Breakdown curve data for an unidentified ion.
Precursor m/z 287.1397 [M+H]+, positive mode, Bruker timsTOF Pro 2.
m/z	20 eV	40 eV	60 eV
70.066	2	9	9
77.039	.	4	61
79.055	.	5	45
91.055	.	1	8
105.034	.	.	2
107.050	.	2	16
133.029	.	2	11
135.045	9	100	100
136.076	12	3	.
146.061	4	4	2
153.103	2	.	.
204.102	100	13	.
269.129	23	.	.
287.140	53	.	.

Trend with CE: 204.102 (C12H14NO2+) dominant early, 135.045 (C8H7O2+) dominant late.
{"fragments": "269.129 C16H17N2O2+, 204.102 C12H14NO2+, 136.076 C8H10NO+, 135.045 C8H7O2+, 133.029 C8H5O2+, 107.050 C7H7O+, 79.055 C6H7+, 77.039 C6H5+", "formula": "C16H18N2O3", "smiles": "Cc1cc(C2CCCN2Cc2ccccc2C(=O)O)no1"}
